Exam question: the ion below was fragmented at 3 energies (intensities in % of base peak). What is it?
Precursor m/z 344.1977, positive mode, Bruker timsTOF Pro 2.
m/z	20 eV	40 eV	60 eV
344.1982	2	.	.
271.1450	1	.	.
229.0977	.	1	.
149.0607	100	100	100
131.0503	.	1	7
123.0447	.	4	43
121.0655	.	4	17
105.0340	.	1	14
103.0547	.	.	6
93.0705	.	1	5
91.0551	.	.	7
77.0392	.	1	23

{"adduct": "[M+H]+", "fragments": "149.0607 C9H9O2+; 123.0447 C7H7O2+; 121.0655 C8H9O+; 105.0340 C7H5O+; 77.0392 C6H5+", "formula": "C19H25N3O3", "smiles": "CC(C)n1nccc1C1OCCC1NCc1ccc2c(c1)OCCO2"}
